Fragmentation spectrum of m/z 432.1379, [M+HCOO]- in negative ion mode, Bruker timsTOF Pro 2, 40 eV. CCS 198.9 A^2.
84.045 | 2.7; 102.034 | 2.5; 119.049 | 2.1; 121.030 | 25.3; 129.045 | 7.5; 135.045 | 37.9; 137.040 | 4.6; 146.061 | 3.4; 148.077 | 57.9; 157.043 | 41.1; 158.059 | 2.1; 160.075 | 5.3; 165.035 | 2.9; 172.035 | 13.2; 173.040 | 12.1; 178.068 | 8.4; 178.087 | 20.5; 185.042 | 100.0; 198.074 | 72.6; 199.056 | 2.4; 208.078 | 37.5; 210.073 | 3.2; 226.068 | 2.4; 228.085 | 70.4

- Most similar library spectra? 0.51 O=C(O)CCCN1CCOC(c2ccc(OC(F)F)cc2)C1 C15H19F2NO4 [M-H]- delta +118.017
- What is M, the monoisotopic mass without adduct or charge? 387.1394
- Deduce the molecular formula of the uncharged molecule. C20H19F2N3O3
- Can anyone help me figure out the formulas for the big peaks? 228.085 C11H12F2NO2-; 208.078 C11H11FNO2-; 198.074 C10H10F2NO-; 185.042 C9H7F2O2-; 178.087 C10H12NO2-; 148.077 C9H10NO-; 135.045 C8H7O2-; 121.030 C7H5O2-
- Neutral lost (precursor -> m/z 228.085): C10H8N2O3
- Any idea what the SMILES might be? N#Cc1cccc(CNC(=O)N2CCOC(c3cccc(OC(F)F)c3)C2)c1
- Substance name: N-[(3-cyanophenyl)methyl]-2-[3-(difluoromethoxy)phenyl]morpholine-4-carboxamide
